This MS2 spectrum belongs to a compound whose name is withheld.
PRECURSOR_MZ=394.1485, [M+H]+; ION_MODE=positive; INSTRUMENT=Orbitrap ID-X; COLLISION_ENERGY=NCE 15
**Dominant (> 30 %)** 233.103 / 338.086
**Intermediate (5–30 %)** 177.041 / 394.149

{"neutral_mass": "393.1413", "precursor_ion": "C18H19F3N5O2+", "fragments": "338.086 C14H11F3N5O2+, 233.103 C11H13N4O2+, 177.041 C7H5N4O2+", "neutral_losses": "C4H8 (butene) to 338.086", "formula": "C18H18F3N5O2", "rdbe": "11", "groups": "amide; benzene ring; pyrazole; pyrimidine; trifluoromethyl", "smiles": "CC(C)(C)n1ncc2c(=O)n(CC(=O)Nc3ccccc3C(F)(F)F)cnc21"}
